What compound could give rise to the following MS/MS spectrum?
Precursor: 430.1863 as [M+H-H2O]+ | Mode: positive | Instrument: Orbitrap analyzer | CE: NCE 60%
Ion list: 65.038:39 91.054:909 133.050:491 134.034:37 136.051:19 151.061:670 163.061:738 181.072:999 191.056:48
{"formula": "C24H25N5O4", "smiles": "COc1cccc(C(O)CN(Cc2ccccc2)C(=O)Cn2cnc3c(cnn3C)c2=O)c1"}
